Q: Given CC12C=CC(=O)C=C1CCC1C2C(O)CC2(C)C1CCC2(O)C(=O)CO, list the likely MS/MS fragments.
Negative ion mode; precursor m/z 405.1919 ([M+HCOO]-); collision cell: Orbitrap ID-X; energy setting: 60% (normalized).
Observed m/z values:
**+++ > 30 %** 44.998 125.060 [C7H9O2-] 172.052 [C11H8O2-] 280.109 [C18H16O3-] 295.133 [C19H19O3-]
**++ 5–30 %** 107.049 [C7H7O-] 121.065 [C8H9O-] 159.044 [C10H7O2-] 173.060 [C11H9O2-] 187.075 [C12H11O2-] 267.137 [C18H19O2-]
